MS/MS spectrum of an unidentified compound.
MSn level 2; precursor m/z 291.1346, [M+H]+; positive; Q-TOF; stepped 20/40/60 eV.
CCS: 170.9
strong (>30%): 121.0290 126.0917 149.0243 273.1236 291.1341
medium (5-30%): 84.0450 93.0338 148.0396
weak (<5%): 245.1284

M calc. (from [M+H]+): 291.1346 - 1.0073 = 290.1273 Da
Only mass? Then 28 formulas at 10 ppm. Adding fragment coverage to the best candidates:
C8H18N8O2S -0.1 ppm, 98%
C15H18N2O4 +2.3 ppm, 100%
C10H19ClN6O2 +5.2 ppm, 83%
Candidate C15H18N2O4 preferred (+2.3 ppm, RDBE 8); candidates such as C8H18N8O2S achieve the same coverage only with more heteroatom kinds.
Working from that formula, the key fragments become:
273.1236 C15H17N2O3+, loss of water (H2O)
245.1284 C14H17N2O2+, loss of formic acid (or H2O + CO) (CH2O2)
149.0243 C8H5O3+, loss of C7H14N2O
148.0396 C8H6NO2+, loss of C7H13NO2
126.0917 C7H12NO+, loss of C8H7NO3
121.0290 C7H5O2+, loss of C8H14N2O2
93.0338 C6H5O+, loss of C9H14N2O3
84.0450 C4H6NO+, loss of C11H13NO3
On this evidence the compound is 3-{[2-oxo-1-(propan-2-yl)pyrrolidin-3-yl]carbamoyl}benzoic acid (C15H18N2O4), SMILES CC(C)N1CCC(NC(=O)c2cccc(C(=O)O)c2)C1=O.
